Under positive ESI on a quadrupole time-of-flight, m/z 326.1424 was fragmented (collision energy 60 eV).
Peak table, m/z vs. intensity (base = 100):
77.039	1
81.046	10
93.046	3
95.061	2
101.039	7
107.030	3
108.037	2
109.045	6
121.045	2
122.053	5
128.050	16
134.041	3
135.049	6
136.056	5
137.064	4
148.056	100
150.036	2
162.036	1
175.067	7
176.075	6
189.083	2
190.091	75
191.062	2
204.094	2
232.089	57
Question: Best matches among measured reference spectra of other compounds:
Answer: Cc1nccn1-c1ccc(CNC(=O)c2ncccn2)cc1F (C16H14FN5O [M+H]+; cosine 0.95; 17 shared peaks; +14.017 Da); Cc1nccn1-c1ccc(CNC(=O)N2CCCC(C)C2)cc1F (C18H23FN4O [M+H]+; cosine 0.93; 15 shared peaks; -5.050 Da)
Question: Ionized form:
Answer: [M+H]+
Question: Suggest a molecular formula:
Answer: C17H16FN5O
Question: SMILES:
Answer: Cc1cnc(C(=O)NCc2ccc(-n3ccnc3C)c(F)c2)cn1
